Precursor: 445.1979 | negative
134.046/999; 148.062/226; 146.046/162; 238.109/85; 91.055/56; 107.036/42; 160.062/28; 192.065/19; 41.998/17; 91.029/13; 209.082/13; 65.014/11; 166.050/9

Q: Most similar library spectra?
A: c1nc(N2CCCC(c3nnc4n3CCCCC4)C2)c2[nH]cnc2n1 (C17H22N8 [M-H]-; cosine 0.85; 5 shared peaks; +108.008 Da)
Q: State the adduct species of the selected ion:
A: [M-H]-
Q: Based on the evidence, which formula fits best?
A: C24H26N6O3
Q: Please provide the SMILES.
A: COc1cc(OC)cc(C(=O)NCCn2ncc3c(NCCc4ccccc4)ncnc32)c1
Q: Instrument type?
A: Orbitrap ID-X
Q: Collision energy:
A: 60% (normalized)
